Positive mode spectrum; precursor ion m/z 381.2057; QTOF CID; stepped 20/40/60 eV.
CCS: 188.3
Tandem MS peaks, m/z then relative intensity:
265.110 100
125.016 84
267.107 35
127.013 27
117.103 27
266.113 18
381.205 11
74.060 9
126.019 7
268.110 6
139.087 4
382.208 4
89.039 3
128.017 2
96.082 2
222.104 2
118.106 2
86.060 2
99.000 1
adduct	[M+H]+
precursor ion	C19H30ClN4O2+
formula	C19H29ClN4O2
smiles	CNC(=O)CCN(C)C(=O)NCC1CCN(Cc2ccccc2Cl)CC1
name	3-{[({1-[(2-chlorophenyl)methyl]piperidin-4-yl}methyl)carbamoyl](methyl)amino}-N-methylpropanamide
